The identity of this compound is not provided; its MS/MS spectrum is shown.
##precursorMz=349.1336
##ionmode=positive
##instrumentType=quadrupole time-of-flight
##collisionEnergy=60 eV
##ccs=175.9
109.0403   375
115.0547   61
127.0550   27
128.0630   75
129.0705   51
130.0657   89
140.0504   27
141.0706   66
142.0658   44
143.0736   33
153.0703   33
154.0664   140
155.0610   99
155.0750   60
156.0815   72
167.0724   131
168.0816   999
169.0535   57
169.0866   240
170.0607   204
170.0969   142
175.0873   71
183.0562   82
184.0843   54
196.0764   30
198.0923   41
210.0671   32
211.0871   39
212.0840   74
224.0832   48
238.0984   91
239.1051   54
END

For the [M+H]+ case the neutral comes to 349.1336 - 1.0073 = 348.1263 Da.
Formula: C16H20N4O3S, +2.0 ppm, RDBE 9 (one of 88 candidates at 10 ppm).
My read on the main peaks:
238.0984 C14H12N3O+, loss of C2H9NO2S
224.0832 C13H10N3O+, loss of C3H11NO2S
211.0871 C13H11N2O+, loss of C3H10N2O2S
183.0562 C11H7N2O+, loss of C5H14N2O2S
143.0736 C10H9N+, loss of C6H12N3O3S
142.0658 C10H8N+, loss of C6H13N3O3S
130.0657 C9H8N+, loss of C7H13N3O3S
115.0547 C9H7+, loss of C7H14N4O3S
109.0403 C5H5N2O+, loss of C11H16N2O2S
Cleaved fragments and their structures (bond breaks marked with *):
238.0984 *c1ccc2c(c1)N(C(=O)c1ccnn1C)CCC2
224.0832 *c1ccc2c(c1)N(C(=O)c1ccnn1*)CCC2
130.0657 *c1ccc2c(c1)N(*)CCC2
109.0403 *C(=O)c1ccnn1C
Final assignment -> N,N-dimethyl-1-(1-methyl-1H-pyrazole-5-carbonyl)-1,2,3,4-tetrahydroquinoline-7-sulfonamide, C16H20N4O3S, C1CCN(C(=O)c2ccnn2C)c2cc(S(=O)(=O)N(C)C)ccc21
